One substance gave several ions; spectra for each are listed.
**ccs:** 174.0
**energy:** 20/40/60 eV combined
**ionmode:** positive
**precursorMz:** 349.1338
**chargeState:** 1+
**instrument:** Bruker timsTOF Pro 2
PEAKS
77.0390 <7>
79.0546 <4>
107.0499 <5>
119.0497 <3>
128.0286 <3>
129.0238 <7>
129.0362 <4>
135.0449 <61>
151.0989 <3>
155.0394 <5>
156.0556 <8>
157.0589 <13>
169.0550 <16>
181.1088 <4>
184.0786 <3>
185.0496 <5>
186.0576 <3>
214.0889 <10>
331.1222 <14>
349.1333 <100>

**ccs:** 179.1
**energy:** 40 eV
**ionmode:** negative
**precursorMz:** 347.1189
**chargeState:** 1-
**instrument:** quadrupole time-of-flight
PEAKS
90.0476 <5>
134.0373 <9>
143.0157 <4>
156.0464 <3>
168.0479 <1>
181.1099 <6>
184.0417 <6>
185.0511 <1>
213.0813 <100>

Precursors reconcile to 348.1265 from 349.1338 as [M+H]+, 348.1262 from 347.1189 as [M-H]-.
1. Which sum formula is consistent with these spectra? C16H20N4O3S
2. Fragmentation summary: from the [M+H]+ precursor, 331.1222 C16H19N4O2S+; 169.0550 C6H9N4S+; 135.0449 C8H7O2+; 107.0499 C7H7O+; 77.0390 C6H5+
3. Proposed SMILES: CCn1c(SCc2cccc(C(=O)O)c2)nnc1N1CCOCC1
